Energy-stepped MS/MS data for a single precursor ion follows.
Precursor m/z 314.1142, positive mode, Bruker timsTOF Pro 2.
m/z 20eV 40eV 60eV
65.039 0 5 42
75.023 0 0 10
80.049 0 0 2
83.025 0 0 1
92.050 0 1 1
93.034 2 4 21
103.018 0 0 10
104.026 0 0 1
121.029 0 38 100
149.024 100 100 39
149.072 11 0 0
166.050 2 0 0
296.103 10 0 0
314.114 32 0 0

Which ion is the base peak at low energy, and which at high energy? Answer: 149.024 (C8H5O3+) and 121.029 (C7H5O2+), respectively.
Q: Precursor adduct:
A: [M+H]+
Q: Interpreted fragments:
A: 296.103 C16H14N3O3+; 149.072 C8H9N2O+; 149.024 C8H5O3+; 121.029 C7H5O2+; 103.018 C7H3O+; 93.034 C6H5O+; 75.023 C6H3+; 65.039 C5H5+
Q: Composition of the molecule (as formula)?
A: C16H15N3O4
Q: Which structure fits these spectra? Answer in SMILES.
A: Cc1noc(C23CC(CN2C(=O)c2cccc(C(=O)O)c2)C3)n1
